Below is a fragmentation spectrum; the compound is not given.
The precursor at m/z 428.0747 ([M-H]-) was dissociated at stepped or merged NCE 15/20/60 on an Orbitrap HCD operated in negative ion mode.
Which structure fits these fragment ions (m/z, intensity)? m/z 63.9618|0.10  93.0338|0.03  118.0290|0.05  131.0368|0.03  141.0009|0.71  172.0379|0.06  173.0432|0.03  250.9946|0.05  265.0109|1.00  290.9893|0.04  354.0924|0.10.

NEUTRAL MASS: 429.0817
PRECURSOR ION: C20H18N3O4S2-
FRAGMENTS: 290.9893 C12H7N2O3S2-; 265.0109 C11H9N2O2S2-; 250.9946 C10H7N2O2S2-; 141.0009 C6H5O2S-; 63.9618 O2S-
FORMULA: C20H19N3O4S2
RDBE: 13
GROUPS: amide, sulfone, thioether, benzene ring
NAME: 2-{[6-(BENZENESULFONYL)PYRIDAZIN-3-YL]SULFANYL}-N-(4-ETHOXYPHENYL)ACETAMIDE
SMILES: CCOc1ccc(NC(=O)CSc2ccc(S(=O)(=O)c3ccccc3)nn2)cc1
